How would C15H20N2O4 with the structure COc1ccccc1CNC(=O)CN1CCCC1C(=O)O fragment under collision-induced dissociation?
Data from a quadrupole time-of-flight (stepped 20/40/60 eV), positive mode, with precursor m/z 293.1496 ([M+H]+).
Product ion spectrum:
70.0667 9 C4H8N+
82.0664 10 C5H8N+
84.0820 2 C5H10N+
91.0553 86 C7H7+
93.0709 7 C7H9+
100.0767 54 C5H10NO+
121.0657 100 C8H9O+
128.0715 97 C6H10NO2+
138.0921 3 C8H12NO+
171.0770 3 C7H11N2O3+
247.1446 78 C14H19N2O2+
293.1506 25 C15H21N2O4+
